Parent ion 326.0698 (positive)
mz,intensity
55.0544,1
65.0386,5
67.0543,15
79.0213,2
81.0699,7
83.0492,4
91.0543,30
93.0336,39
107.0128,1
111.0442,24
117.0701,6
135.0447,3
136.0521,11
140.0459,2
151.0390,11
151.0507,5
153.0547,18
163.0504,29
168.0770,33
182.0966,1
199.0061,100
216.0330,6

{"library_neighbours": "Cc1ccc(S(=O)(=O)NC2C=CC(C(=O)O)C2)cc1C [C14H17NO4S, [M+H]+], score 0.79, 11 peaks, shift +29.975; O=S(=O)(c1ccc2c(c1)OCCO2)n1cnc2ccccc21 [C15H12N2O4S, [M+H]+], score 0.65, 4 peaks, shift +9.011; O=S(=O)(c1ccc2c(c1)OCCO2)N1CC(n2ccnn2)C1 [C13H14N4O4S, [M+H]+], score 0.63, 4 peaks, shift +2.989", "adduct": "[M+H]+", "formula": "C14H15NO6S", "fragments": "199.0061 C8H7O4S+, 93.0336 C6H5O+, 91.0543 C7H7+", "instrument": "Orbitrap ID-X", "collision_energy": "NCE 30"}
